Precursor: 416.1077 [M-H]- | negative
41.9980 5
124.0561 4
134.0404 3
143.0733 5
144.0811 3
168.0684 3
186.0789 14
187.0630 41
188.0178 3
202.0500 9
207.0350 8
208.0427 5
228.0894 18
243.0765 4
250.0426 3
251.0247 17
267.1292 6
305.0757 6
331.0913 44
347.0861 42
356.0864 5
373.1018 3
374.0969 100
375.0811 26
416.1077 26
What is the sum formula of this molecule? C20H20FN3O4S. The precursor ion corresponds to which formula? C20H19FN3O4S-. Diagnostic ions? 41.9980 = cyanate. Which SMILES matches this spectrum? CC(=O)Nc1onc(C)c1-c1ccc(C)c(S(=O)(=O)Nc2ccc(F)cc2C)c1. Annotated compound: N-(4-{3-[(4-FLUORO-2-METHYLPHENYL)SULFAMOYL]-4-METHYLPHENYL}-3-METHYL-1,2-OXAZOL-5-YL)ACETAMIDE. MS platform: Orbitrap ID-X. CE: 30% (normalized).
